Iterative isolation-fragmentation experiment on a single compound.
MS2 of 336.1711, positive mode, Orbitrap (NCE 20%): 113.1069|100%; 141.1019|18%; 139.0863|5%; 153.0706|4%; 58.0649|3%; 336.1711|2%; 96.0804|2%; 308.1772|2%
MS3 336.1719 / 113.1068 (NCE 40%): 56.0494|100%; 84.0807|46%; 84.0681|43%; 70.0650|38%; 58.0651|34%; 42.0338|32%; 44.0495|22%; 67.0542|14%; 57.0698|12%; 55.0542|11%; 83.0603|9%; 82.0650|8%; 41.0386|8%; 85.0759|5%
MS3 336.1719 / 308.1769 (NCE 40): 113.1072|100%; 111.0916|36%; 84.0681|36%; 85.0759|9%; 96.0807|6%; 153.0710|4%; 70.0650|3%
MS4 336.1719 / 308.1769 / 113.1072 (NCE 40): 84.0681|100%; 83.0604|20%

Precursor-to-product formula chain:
C17H23FN3O3+, minus C11H10FNO3 gives C6H13N2+
C17H23FN3O3+, minus CO gives C16H23FN3O2+, minus C10H10FNO2 gives C6H13N2+
adduct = [M+H]+
formula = C17H22FN3O3
smiles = COc1ccc(CCNC(=O)N2CCN(C3CC3)C(=O)C2)cc1F
